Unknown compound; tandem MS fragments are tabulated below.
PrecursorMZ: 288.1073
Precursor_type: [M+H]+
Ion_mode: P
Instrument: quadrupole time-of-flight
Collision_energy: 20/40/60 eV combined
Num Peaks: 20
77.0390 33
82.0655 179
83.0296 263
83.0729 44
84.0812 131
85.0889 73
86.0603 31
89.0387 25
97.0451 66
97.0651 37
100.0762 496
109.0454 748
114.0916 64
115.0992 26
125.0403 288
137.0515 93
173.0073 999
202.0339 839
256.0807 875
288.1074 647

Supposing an [M+H]+ ion, M works out to 288.1073 - 1.0073 = 287.1000 Da.
Considering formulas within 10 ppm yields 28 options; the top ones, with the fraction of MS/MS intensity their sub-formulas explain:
C11H12F3N5O +2.2 ppm, 100%
C13H18FNO3S +3.1 ppm, 100%
C10H16F3NO5 +6.8 ppm, 71%
C16H17NO2S +7.0 ppm, 74%
Candidates C13H18FNO3S and C11H12F3N5O share identical fragment coverage; final call C13H18FNO3S (+3.1 ppm, RDBE 5).
Consistent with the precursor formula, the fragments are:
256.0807 C12H15FNO2S+, loss of methanol (CH4O)
202.0339 C8H9FNO2S+, loss of C5H10O
173.0073 C7H6FO2S+, loss of C6H13NO
109.0454 C7H6F+, loss of C6H13NO3S; fluorobenzyl
100.0762 C5H10NO+, loss of C8H9FO2S
Cleavage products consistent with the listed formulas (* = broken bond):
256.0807 *C1CCN(S(=O)(=O)c2ccc(C)cc2F)CC1
173.0073 *S(=O)(=O)c1ccc(C)cc1F
109.0454 *c1ccc(C)cc1F
100.0762 *OC1CCN(*)CC1
Thus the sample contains 1-(2-fluoro-4-methylbenzenesulfonyl)-4-methoxypiperidine (C13H18FNO3S), drawn as COC1CCN(S(=O)(=O)c2ccc(C)cc2F)CC1.
